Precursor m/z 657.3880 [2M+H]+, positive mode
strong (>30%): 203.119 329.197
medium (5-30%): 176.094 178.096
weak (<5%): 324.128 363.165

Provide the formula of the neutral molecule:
C18H24N4O2
rdbe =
9
Output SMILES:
CC(=O)N1CCc2cc(NC(C)c3nc(C(C)(C)C)no3)ccc21
Identify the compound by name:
1-(5-{[1-(3-tert-butyl-1,2,4-oxadiazol-5-yl)ethyl]amino}-2,3-dihydro-1H-indol-1-yl)ethan-1-one
Instrument:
Bruker timsTOF Pro 2
CE:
40 eV
Collision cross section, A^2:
259.4
